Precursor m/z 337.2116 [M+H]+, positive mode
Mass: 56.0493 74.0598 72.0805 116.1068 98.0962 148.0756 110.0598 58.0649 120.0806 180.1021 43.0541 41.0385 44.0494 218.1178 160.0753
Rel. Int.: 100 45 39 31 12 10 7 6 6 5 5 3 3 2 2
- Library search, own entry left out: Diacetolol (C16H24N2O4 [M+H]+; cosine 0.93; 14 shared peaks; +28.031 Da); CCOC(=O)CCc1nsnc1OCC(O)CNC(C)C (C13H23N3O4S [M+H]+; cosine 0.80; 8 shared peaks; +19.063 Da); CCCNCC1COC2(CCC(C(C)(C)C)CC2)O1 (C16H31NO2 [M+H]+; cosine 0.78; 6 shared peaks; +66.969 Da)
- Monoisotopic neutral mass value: 336.2049
- Neutral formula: C18H28N2O4
- SMILES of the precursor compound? CCCC(=O)Nc1ccc(OCC(O)CNC(C)C)c(C(C)=O)c1
- State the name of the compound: acebutolol
- Instrument: Orbitrap ID-X
- Energy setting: NCE 60%
